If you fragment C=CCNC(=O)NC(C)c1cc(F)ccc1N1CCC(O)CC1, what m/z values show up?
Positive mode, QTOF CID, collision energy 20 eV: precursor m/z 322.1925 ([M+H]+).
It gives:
mz,intensity,formula
127.0869,4,C6H11N2O+
178.1036,3,C11H13FN+
196.1136,22,C11H15FNO+
204.1186,8,C13H15FN+
222.1293,100,C13H17FNO+
265.1350,31,C14H18FN2O2+
322.1933,69,C17H25FN3O2+
